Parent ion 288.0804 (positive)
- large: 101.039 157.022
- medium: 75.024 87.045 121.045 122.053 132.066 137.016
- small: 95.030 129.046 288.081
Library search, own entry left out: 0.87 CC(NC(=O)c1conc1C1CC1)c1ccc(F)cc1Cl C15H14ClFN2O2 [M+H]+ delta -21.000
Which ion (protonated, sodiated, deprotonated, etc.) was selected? [M+H]+
Candidate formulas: C8H12F3N3O5 (+0.8 ppm), C22H9N (-1.3 ppm), C13H15ClFNO3 (+2.3 ppm), C19H10FNO (-5.3 ppm), C6H9F4N7O2 (-7.9 ppm); 41 CHNOPSFCl formulas within 10 ppm
Which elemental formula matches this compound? C13H15ClFNO3
Main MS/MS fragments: 157.022 C8H7ClF+, 132.066 C5H10NO3+, 121.045 C8H6F+
Compound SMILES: c1(Cl)cc(F)ccc1C(C)NC(=O)C1COCCO1
Instrument: Bruker timsTOF Pro 2
Energy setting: 20/40/60 eV combined
CCS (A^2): 161.5
